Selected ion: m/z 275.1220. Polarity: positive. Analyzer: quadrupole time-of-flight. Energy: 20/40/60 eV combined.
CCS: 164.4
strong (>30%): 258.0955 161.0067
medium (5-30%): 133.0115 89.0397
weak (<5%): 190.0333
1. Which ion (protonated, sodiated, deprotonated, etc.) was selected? [M+H]+
2. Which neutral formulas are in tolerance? C15H18N2OS (+2.7 ppm), C7H14F4N6O (-6.6 ppm), C12H22N2OS2 (-9.6 ppm); 27 CHNOPSFCl formulas within 10 ppm
3. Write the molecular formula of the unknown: C15H18N2OS
4. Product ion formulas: 258.0955 C15H16NOS+; 161.0067 C9H5OS+; 133.0115 C8H5S+
5. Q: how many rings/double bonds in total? 8
6. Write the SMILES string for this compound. C(=O)(c1csc2ccccc12)N1CCC(C)(N)CC1
